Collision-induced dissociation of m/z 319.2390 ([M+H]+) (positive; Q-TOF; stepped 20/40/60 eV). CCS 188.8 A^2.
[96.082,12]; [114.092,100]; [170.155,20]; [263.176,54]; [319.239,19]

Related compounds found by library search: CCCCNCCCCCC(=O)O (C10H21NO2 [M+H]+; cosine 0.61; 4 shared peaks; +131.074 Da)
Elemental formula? C19H30N2O2
Assign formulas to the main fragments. 263.176 C15H23N2O2+, 170.155 C10H20NO+, 114.092 C6H12NO+, 96.082 C6H10N+
What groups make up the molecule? amide, tertiary amine, benzene ring, pyrrolidine
Output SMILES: CCc1ccc(NC(=O)C(C)N2CCC(OC(C)(C)C)C2)cc1
